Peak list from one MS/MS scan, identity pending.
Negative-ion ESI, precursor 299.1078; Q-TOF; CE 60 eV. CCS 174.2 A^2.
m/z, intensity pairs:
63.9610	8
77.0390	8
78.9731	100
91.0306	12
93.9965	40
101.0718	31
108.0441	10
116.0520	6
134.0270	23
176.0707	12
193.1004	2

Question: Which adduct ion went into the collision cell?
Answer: [M-H]-
Question: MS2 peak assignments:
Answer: 176.0707 C10H10NO2-, 134.0270 C4H8NO2S-, 101.0718 C4H9N2O-, 93.9965 CH4NO2S-, 78.9731 HNO2S-
Question: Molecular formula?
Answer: C13H20N2O4S
Question: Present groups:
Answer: amide; sulfonamide; furan
Question: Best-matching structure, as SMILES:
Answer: CC(C)(NS(C)(=O)=O)C(=O)NC1CCCc2occc21
